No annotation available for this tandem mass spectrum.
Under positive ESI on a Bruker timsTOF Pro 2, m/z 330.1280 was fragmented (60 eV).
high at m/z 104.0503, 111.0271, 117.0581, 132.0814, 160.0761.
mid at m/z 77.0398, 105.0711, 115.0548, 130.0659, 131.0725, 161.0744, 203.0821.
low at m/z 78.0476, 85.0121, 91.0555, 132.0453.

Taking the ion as [M+H]+, the neutral mass is 330.1280 - 1.0073 = 329.1207 Da.
53 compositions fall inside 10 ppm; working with C17H19N3O2S (+2.8 ppm; RDBE 10).
Formulas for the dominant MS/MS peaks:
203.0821 C11H11N2O2+, loss of C6H9NS
160.0761 C10H10NO+, loss of C7H10N2OS
132.0814 C9H10N+, loss of C8H10N2O2S
117.0581 C8H7N+, loss of C9H13N2O2S
111.0271 C6H7S+, loss of C11H13N3O2
104.0503 C7H6N+, loss of C10H14N2O2S
77.0398 C6H5+, loss of C11H15N3O2S; phenyl
Matched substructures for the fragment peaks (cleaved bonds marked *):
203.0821 *C(=O)NC1CC(=O)N(c2ccccc2)C1
160.0761 *C1CC(=O)N(c2ccccc2)C1
111.0271 *Cc1sccc1C
104.0503 *CN(*)c1ccccc1
Answer: 3-[(3-methylthiophen-2-yl)methyl]-1-(5-oxo-1-phenylpyrrolidin-3-yl)urea; C17H19N3O2S; Cc1ccsc1CNC(=O)NC1CC(=O)N(c2ccccc2)C1
